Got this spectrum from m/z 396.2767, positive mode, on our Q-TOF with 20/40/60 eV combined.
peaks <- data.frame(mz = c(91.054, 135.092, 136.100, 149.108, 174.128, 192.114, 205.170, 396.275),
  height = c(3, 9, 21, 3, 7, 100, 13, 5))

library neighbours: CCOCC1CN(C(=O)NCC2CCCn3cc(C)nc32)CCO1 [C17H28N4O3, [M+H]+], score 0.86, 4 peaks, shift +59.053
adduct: [M+H]+
neutral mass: 395.2685
candidate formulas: C23H33N5O (+2.3 ppm), C17H38ClN5O3 (+7.9 ppm), C16H38N5O4P (+8.3 ppm); 25 CHNOPSFCl formulas within 10 ppm
formula: C23H33N5O
precursor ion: C23H34N5O+
diagnostic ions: 91.054 = benzyl/tropylium
groups: tertiary amine; urea; benzene ring; piperidine; imidazole
smiles: Cc1cn2c(n1)C(CNC(=O)N(C)C1CCCN(Cc3ccccc3)C1)CCC2
name: 1-(1-benzylpiperidin-3-yl)-1-methyl-3-({2-methyl-5H,6H,7H,8H-imidazo[1,2-a]pyridin-8-yl}methyl)urea
